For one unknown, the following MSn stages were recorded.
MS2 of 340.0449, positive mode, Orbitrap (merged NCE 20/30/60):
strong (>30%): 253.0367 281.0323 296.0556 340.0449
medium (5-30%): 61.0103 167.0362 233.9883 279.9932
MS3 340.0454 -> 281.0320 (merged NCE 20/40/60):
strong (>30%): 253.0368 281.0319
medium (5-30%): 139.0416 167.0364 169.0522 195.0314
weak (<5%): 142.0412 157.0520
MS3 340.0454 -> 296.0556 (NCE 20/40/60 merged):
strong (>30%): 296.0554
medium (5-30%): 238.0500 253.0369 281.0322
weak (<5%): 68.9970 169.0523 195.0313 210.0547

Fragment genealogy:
C17H10NO7+ -(C2H3O2)-> C15H7NO5+
C17H10NO7+ -(CO2)-> C16H10NO5+
Question: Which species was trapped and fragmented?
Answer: [M+H-H2O]+
Question: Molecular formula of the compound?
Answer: C17H11NO8
Question: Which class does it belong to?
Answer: Benzenoids / Phenanthrenes and derivatives
Question: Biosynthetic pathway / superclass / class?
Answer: Alkaloids; Tyrosine alkaloids
Question: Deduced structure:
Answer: COc1cc(O)cc2c1cc([N+](=O)[O-])c1c(C(=O)O)cc3c(c12)OCO3
Question: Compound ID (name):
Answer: Aristolochic acid d
Question: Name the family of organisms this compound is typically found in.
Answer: Aristolochiaceae
